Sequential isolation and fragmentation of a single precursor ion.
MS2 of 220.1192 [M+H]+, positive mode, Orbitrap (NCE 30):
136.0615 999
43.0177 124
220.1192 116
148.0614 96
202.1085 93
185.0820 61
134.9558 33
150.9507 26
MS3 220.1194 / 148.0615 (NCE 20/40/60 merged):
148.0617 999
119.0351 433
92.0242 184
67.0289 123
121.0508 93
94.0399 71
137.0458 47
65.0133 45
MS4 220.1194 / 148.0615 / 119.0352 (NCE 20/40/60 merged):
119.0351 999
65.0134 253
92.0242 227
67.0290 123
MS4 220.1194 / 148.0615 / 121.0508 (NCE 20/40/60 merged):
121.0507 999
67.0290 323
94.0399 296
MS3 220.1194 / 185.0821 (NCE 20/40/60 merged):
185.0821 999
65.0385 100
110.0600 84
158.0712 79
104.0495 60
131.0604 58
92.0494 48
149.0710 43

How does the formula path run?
C10H14N5O+, minus C4H8O gives C6H6N5+, minus CH3N gives C5H3N4+
C10H14N5O+, minus C4H8O gives C6H6N5+, minus CHN gives C5H5N4+
C10H14N5O+, minus H5NO gives C10H9N4+
1. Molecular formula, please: C10H13N5O
2. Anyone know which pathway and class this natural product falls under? Alkaloids; Pseudoalkaloids; Purine alkaloids
3. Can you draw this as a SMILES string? CC(=CCNc1ncnc2nc[nH]c12)CO
4. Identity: trans-Zeatin
5. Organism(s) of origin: Zea mays, Solanum lycopersicum, Arabidopsis thaliana, among others
